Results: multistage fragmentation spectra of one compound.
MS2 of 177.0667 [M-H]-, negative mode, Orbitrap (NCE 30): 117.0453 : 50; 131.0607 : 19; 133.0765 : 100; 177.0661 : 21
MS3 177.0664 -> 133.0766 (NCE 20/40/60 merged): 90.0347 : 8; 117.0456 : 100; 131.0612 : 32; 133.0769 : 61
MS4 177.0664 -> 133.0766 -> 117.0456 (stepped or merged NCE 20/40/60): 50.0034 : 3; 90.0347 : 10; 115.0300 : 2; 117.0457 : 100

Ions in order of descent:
C9H9N2O2- -(CO2)-> C8H9N2- -(CH4)-> C7H5N2-
formula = C9H10N2O2
name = 5,6,7,8-tetrahydroquinazoline-6-carboxylic acid
smiles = O=C(O)C1CCc2ncncc2C1
